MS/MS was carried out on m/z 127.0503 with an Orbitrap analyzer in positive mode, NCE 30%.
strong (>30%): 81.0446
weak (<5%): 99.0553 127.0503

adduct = [M+H]+
neutral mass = 126.0429
candidate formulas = C5H6N2O2 (+0.8 ppm)
formula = C5H6N2O2
fragments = 81.0446 C4H5N2+
neutral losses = CH2O2 (formic acid (or H2O + CO)) to 81.0446
rdbe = 4
class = Organoheterocyclic compounds > Azoles > Imidazoles
smiles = O=C(O)Cc1cnc[nH]1
name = 4-imidazoleacetate
reported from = Homo sapiens
